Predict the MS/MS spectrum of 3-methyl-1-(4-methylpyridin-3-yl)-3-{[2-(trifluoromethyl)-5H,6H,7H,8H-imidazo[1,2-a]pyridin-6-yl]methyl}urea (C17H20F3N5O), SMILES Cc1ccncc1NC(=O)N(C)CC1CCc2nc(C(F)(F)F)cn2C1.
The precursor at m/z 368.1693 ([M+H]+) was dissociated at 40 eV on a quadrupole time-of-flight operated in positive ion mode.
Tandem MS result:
large (>30%): m/z 135.0561 [C7H7N2O+]
medium (5-30%): m/z 163.0676 / 183.0736 / 214.1155 [C10H14F2N3+] / 234.1218 [C10H15F3N3+] / 328.1574 [C17H19FN5O+] / 348.1633 [C17H20F2N5O+]
small (<5%): m/z 107.0611 / 151.0677 / 171.0736 / 194.1097 / 203.0796 [C9H10F3N2+] / 269.1206 / 308.1512 [C17H18N5O+]
CCS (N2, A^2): 174.8
